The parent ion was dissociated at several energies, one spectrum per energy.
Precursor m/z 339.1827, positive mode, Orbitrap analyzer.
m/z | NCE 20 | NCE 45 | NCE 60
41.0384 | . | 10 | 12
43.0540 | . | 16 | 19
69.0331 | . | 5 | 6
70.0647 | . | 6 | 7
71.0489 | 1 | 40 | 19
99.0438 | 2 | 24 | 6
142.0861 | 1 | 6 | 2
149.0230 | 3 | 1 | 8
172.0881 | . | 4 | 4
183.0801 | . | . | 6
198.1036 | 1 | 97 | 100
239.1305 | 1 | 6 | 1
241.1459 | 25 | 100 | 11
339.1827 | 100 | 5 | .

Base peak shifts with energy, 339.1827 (C16H24FN4O3+) first, then 198.1036 (C9H13FN3O+) at the top of the ramp.
- Which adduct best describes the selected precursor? [M+H]+
- Annotate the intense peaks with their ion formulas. 241.1459 C11H18FN4O+, 198.1036 C9H13FN3O+, 99.0438 C5H7O2+, 71.0489 C4H7O+, 43.0540 C3H7+, 41.0384 C3H5+
- What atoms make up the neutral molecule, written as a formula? C16H23FN4O3
- Tentative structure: CC(C)c1nc(N2CCN(C(=O)C3CCOC3)CC2)[nH]c(=O)c1F
